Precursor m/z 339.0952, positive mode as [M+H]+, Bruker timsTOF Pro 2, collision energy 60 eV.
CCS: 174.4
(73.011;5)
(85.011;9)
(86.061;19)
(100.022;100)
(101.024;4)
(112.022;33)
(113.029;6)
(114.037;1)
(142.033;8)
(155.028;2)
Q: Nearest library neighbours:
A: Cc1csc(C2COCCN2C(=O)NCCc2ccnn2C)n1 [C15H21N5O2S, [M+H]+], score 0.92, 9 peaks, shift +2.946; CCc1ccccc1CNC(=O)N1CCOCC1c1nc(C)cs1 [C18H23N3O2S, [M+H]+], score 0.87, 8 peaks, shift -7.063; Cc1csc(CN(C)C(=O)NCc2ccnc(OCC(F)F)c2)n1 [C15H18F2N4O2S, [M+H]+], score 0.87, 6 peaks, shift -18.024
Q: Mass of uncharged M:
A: 338.0871
Q: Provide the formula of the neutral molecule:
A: C14H18N4O2S2
Q: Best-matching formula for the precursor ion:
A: C14H19N4O2S2+
Q: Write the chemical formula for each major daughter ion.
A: 142.033 C6H8NOS+, 112.022 C5H6NS+, 100.022 C4H6NS+, 86.061 C4H8NO+
Q: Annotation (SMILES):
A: Cc1csc(C2COCCN2C(=O)NCCc2cscn2)n1
